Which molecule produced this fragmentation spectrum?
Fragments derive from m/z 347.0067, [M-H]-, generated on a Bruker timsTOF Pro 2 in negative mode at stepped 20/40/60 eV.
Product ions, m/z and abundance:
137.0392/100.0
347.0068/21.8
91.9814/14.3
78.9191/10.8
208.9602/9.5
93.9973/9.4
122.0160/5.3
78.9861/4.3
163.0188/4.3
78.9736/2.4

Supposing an [M-H]- ion, M works out to 347.0067 + 1.0073 = 348.0140 Da.
The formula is C12H17BrN2O3S (-1.0 ppm, RDBE 5).
So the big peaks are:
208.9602 C9H6BrO-, loss of C3H10N2O2S
137.0392 C3H9N2O2S-, loss of C9H7BrO
93.9973 CH4NO2S-, loss of C11H12BrNO
91.9814 CH2NO2S-, loss of C11H14BrNO
78.9861 CH3O2S-, loss of C11H13BrN2O
78.9191 Br-, loss of C12H16N2O3S; bromide
Fragmentation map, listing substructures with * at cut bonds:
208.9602 *C(=O)Cc1ccc(C)c(Br)c1
137.0392 *NCCNS(C)(=O)=O
93.9973 *NS(C)(=O)=O
91.9814 *NS(C)(=O)=O
The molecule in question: 2-(3-bromo-4-methylphenyl)-N-(2-methanesulfonamidoethyl)acetamide (C12H17BrN2O3S), SMILES Cc1ccc(CC(=O)NCCNS(C)(=O)=O)cc1Br.
